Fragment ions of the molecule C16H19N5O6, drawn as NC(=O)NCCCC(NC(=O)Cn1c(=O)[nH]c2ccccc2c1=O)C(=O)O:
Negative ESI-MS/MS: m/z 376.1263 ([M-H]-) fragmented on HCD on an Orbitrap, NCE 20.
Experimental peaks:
5-30%: m/z 131.0816 [C5H11N2O2-] 200.0451 [C10H6N3O2-] 333.1184 [C15H17N4O5-] 376.1238 [C16H18N5O6-]
>30%: m/z 174.0871 [C6H12N3O3-] 201.0291 359.0975 [C16H15N4O6-]
